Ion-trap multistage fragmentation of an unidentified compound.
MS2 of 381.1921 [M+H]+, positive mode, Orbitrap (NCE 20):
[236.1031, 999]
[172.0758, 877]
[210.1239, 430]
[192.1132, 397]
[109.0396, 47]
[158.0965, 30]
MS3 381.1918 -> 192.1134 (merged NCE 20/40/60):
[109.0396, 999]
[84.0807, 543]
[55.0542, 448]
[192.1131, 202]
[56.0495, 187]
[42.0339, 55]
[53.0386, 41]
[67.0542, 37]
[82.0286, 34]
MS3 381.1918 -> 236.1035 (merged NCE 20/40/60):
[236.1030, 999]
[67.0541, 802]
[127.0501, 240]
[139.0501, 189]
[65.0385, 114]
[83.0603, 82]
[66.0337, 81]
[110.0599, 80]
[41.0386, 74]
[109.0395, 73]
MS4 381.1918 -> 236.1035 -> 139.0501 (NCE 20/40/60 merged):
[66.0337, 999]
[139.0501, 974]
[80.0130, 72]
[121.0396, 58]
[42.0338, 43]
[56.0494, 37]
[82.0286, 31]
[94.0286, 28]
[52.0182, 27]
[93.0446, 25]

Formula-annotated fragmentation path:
C21H25N4O3+ -(C11H11NO2)-> C10H14N3O+
C21H25N4O3+ -(C10H11N)-> C11H14N3O3+ -(C5H7NO)-> C6H7N2O2+
Give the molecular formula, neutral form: C21H24N4O3. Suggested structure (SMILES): Cc1cc(C)c2cc(C(=O)N3CCC(n4ncc(C(=O)O)c4C)CC3)[nH]c2c1.
